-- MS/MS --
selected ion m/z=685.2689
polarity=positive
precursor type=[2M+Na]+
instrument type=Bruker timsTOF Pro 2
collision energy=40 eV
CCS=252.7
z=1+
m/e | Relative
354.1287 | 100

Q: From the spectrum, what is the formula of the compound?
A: C16H20F3NO3
